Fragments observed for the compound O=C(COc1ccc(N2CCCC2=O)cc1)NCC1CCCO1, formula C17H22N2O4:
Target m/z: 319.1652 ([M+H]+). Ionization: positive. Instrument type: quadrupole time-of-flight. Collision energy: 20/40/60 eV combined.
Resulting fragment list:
strong (>30%): 122.0604 190.0867 235.1085 319.1658
medium (5-30%): 69.0334 84.0568 85.0646 102.0917 114.0912 160.0761 162.0915 176.0710 177.0785 178.0863 217.0977 218.0818 301.1550
weak (<5%): 70.0651 104.0501 106.0652
Collision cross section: 172.3
